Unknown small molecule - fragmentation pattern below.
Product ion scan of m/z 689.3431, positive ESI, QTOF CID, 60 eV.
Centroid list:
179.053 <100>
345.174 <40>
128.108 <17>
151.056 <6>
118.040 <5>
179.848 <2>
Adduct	[2M+H]+
Formula	C18H24N4OS
Smiles	CCSCc1ccc(C(=O)N2CCC(c3n[nH]c(C)n3)CC2)cc1
